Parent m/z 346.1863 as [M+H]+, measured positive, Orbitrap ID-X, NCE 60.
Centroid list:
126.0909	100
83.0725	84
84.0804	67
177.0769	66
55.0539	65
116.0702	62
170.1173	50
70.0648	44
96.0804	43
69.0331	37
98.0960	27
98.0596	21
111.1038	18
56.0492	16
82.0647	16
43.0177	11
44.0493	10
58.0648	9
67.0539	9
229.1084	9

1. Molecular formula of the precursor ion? C17H24N5O3+
2. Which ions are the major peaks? 126.0909 C7H12NO+, 84.0804 C5H10N+, 83.0725 C5H9N+
3. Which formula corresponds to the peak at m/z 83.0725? C5H9N+
4. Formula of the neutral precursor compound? C17H23N5O3
5. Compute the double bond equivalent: 9
6. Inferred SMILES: Cn1cc(-c2cnc(OC3CCN(C4COCC4O)CC3)nc2)cn1
